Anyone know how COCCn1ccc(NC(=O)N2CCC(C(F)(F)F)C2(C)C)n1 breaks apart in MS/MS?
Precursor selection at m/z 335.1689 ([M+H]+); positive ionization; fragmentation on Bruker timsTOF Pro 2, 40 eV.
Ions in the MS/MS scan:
msms <- data.frame(mz = c(108.056, 108.081, 109.045, 110.036, 110.072, 111.061, 128.087, 131.067, 136.051, 142.098, 148.094, 152.069, 168.077, 168.100, 335.170),
  intensity = c(3, 3, 4, 4, 6, 13, 100, 12, 72, 5, 35, 13, 78, 51, 2),
  label = c("C5H6N3+", "C7H10N+", NA, NA, NA, "C7H8F+", "C7H11FN+", "C7H9F2+", NA, "C6H12N3O+", "C7H12F2N+", "C6H9F3N+", "C7H10N3O2+", "C7H13F3N+", "C14H22F3N4O2+"))
